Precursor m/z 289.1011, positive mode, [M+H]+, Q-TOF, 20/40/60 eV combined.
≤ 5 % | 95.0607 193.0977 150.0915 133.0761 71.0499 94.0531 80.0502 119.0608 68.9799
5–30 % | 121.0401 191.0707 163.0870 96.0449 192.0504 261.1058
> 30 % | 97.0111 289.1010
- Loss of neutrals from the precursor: CO (carbon monoxide) to 261.1058
- Neutral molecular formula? C15H16N2O2S
- Write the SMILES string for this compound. O=C(C1CCCO1)N(Cc1ccsc1)c1cccnc1
